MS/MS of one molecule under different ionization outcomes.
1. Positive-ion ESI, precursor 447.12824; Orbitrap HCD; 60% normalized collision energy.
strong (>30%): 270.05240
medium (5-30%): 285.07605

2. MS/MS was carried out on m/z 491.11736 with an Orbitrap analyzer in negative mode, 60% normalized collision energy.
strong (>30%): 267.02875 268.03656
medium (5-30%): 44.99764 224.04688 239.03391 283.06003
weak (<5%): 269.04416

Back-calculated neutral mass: 446.1210 from 447.12824 as [M+H]+; 446.1192 from 491.11736 as [M+HCOO]-.
Formula	C22H22O10
Fragments	from the [M+HCOO]- precursor, 283.06003 C16H11O5-; 268.03656 C15H8O5-; 267.02875 C15H7O5-; 239.03391 C14H7O4-; 224.04688 C14H8O3-
Name	Oroxylin 7-O-glucoside
Smiles	COc1c(OC2OC(CO)C(O)C(O)C2O)cc2oc(-c3ccccc3)cc(=O)c2c1O
